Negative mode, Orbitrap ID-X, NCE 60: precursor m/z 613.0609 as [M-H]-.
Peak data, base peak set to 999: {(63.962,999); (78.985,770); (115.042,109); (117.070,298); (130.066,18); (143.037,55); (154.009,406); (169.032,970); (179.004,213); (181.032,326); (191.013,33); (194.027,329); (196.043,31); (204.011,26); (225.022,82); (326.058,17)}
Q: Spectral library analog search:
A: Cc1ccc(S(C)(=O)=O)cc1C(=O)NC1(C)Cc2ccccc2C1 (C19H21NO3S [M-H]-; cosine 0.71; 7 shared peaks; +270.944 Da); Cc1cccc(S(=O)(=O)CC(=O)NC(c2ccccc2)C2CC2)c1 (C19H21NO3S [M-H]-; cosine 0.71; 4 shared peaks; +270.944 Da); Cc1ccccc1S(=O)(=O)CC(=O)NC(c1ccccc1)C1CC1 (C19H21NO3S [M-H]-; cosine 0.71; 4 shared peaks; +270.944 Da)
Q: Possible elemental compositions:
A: C29H24Cl2N2O7S (+0.1 ppm), C17H29ClFN4O11PS2 (-0.4 ppm), C27H13F2N8O6P (+2.9 ppm), C30H12FN8O5P (+4.8 ppm); 580 CHNOPSFCl formulas within 5 ppm
Q: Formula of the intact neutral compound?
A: C29H24Cl2N2O7S
Q: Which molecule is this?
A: Lifitegrast
Q: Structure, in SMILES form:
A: CS(=O)(=O)c1cccc(CC(NC(=O)c2c(Cl)cc3c(c2Cl)CCN(C(=O)c2ccc4ccoc4c2)C3)C(=O)O)c1
